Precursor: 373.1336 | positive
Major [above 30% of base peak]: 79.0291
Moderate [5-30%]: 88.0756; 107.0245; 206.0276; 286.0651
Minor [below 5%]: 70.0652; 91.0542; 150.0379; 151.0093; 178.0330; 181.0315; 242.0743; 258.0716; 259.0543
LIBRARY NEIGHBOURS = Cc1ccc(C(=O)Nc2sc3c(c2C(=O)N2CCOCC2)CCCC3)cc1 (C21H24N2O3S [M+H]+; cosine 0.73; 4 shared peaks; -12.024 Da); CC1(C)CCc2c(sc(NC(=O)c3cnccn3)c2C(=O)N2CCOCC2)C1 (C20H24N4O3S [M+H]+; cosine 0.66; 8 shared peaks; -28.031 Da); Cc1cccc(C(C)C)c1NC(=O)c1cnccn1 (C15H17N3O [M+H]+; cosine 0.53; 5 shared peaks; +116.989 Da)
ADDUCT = [M+H]+
NEUTRAL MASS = 372.1256
CANDIDATE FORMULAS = C18H20N4O3S (+1.9 ppm), C15H24ClF3N2OS (+3.6 ppm), C15H19ClF2N6O (-3.7 ppm), C12H23Cl2FN6O2 (+5.3 ppm), C14H16N10OS (+9.1 ppm); 112 CHNOPSFCl formulas within 10 ppm
FORMULA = C18H20N4O3S
SMILES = C1CCc2sc(NC(=O)c3cnccn3)c(C(=O)N3CCOCC3)c2C1
INSTRUMENT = Bruker timsTOF Pro 2
COLLISION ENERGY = 60 eV
CCS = 187.0
